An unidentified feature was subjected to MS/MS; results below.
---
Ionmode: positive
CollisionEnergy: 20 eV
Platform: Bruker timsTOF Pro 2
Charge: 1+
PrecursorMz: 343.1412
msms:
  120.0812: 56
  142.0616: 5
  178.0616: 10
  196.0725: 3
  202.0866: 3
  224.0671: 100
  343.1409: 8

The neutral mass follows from [M+H]+ as 343.1412 - 1.0073 = 342.1339 Da.
Searched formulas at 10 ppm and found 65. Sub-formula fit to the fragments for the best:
C14H19FN4O5 -0.1 ppm, 100%
C10H18N10O2S +1.3 ppm, 100%
C15H23N2O5P -1.6 ppm, 100%
C17H18N4O4 +3.3 ppm, 100%
Tie-break: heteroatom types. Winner C17H18N4O4 (+3.3 ppm, RDBE 11); runner-up C14H19FN4O5 needs more element kinds.
Candidate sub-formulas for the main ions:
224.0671 C9H10N3O4+, loss of C8H9N
202.0866 C12H12NO2+, loss of C5H7N3O2
196.0725 C8H10N3O3+, loss of C9H9NO
178.0616 C8H8N3O2+, loss of C9H11NO2
142.0616 C5H8N3O2+, loss of C12H11NO2
120.0812 C8H10N+, loss of C9H9N3O4
Suggested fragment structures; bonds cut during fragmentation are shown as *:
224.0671 *C(=O)CC(*)C(=O)Nc1ccn(CC(=O)O)n1
202.0866 *C(=O)C1CC(=O)N(c2ccc(C)cc2)C1
142.0616 *Nc1ccn(CC(=O)O)n1
120.0812 *CN(*)c1ccc(C)cc1
This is 2-{3-[1-(4-methylphenyl)-5-oxopyrrolidine-3-amido]-1H-pyrazol-1-yl}acetic acid (C17H18N4O4): C(=O)(Nc1ccn(CC(=O)O)n1)C1CC(=O)N(c2ccc(C)cc2)C1
